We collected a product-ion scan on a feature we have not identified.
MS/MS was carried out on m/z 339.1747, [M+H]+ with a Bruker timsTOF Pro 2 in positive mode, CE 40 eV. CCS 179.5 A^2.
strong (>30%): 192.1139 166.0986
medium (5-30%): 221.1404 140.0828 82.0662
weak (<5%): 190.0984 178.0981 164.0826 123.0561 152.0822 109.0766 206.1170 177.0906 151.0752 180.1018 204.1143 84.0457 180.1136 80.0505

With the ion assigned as [M+H]+, the free molecule has mass 339.1747 - 1.0073 = 338.1674.
Mass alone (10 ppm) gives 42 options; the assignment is C15H20F2N6O, error +2.2 ppm, RDBE 8.
Breaking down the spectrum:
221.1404 C11H17N4O+, loss of C4H4F2N2
192.1139 C10H14N3O+, loss of C5H7F2N3
190.0984 C10H12N3O+, loss of C5H9F2N3
178.0981 C9H12N3O+, loss of C6H9F2N3
166.0986 C8H12N3O+, loss of C7H9F2N3
164.0826 C8H10N3O+, loss of C7H11F2N3
140.0828 C6H10N3O+, loss of C9H11F2N3
123.0561 C6H7N2O+, loss of C9H14F2N4
82.0662 C5H8N+, loss of C10H13F2N5O
Here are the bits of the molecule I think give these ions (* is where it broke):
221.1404 *CN1CCN(c2nc(C)cc(OC)n2)CC1
192.1139 *CCN(CC*)c1nc(C)cc(OC)n1
190.0984 *CCN(CC*)c1nc(C)cc(OC)n1
140.0828 *N(*)c1nc(C)cc(OC)n1
Taken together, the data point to COc1cc(C)nc(N2CCN(Cc3nccn3C(F)F)CC2)n1 (C15H20F2N6O).
